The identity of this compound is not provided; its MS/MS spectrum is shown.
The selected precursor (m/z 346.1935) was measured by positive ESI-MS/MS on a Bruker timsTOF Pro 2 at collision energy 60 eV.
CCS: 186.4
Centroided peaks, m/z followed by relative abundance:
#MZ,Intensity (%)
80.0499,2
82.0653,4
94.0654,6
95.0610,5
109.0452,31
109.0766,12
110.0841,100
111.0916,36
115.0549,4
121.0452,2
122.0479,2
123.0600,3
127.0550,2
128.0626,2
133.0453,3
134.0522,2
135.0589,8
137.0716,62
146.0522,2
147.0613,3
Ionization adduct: [M+H]+. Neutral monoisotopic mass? 345.1853. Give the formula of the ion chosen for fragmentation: C19H25FN3O2+. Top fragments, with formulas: 111.0916 C6H11N2+; 110.0841 C6H10N2+; 109.0452 C7H6F+; 94.0654 C6H8N+; 82.0653 C5H8N+. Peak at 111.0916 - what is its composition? C6H11N2+. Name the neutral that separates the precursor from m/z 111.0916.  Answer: C13H14FNO2. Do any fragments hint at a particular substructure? 109.0452 = fluorobenzyl. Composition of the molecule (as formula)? C19H24FN3O2. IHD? 9. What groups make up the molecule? amide; benzene ring; pyrazole; aryl fluoride. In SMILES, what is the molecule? Cc1nn(C)c(C)c1C(=O)NCC1(c2ccc(F)cc2)CCOCC1.
